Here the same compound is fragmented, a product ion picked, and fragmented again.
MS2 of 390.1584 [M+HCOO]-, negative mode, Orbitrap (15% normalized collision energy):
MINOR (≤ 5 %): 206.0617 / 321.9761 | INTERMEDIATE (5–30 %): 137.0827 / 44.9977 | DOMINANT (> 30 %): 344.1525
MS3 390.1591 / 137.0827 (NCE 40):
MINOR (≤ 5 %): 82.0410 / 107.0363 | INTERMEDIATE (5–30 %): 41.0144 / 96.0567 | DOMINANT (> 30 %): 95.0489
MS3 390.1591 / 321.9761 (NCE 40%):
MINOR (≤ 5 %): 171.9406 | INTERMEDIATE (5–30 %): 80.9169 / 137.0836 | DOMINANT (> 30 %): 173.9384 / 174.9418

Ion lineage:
C18H21FN5O4-, minus C12H12FNO4 gives C6H9N4-
- Identify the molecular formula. C17H20FN5O2
- Which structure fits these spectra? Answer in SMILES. Cc1nc2n(n1)CCN(C(=O)NC1CCCOc3cc(F)ccc31)C2
